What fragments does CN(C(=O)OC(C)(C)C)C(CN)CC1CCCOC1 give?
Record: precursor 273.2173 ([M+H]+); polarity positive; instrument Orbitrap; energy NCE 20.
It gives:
major: 217.1548 [C10H21N2O3+] 173.1649 [C9H21N2O+] 156.1382 [C9H18NO+]
minor: 273.2176 [C14H29N2O3+] 200.1282 [C10H18NO3+]
